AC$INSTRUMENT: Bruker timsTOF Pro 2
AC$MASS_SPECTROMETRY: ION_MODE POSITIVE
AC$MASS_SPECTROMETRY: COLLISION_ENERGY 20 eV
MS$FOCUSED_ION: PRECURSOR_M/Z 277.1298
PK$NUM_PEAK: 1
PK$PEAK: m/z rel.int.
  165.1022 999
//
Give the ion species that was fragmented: [M+H]+. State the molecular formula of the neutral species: C13H16N4O3. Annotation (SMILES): Cc1ccc(C(=O)NCCn2cnc(C(=O)O)c2)n1C.
